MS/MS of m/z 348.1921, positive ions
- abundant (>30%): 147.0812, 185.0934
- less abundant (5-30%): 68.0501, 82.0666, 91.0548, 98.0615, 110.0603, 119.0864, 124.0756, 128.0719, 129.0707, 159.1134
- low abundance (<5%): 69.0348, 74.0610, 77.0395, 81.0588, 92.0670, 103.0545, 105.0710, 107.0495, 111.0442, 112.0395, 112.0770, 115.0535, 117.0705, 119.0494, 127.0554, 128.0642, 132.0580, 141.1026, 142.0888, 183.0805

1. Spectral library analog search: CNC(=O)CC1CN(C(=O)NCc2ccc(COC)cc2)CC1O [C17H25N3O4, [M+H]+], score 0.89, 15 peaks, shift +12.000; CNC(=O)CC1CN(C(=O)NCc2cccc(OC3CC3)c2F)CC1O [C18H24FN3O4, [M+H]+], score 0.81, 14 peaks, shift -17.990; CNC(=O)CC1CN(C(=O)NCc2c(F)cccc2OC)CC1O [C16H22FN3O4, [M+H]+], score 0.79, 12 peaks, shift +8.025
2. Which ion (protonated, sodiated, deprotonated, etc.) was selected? [M+H]+
3. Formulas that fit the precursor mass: C18H25N3O4 (+0.9 ppm), C18H28ClF2NO (+6.0 ppm), C10H26FN5O7 (+9.2 ppm); 35 CHNOPSFCl formulas within 10 ppm
4. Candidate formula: C18H25N3O4
5. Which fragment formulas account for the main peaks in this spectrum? 185.0934 C8H13N2O3+, 159.1134 C7H15N2O2+, 147.0812 C10H11O+, 128.0719 C6H10NO2+, 110.0603 C6H8NO+
6. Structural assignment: C(=O)(NCc1ccc2c(c1)CCOC2)N1CC(O)C(CC(=O)NC)C1
7. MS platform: Bruker timsTOF Pro 2
8. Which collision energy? 40 eV
9. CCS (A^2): 184.7
